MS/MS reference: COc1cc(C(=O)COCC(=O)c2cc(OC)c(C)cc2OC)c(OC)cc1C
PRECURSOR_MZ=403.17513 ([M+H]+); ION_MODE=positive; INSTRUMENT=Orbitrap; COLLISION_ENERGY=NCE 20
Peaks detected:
mass | abundance | label
:--- | :--- | :---
165.09053 | 64 | C10H13O2+
193.08528 | 46 | C11H13O3+
209.08057 | 26 | C11H13O4+
223.09602 | 100 | C12H15O4+
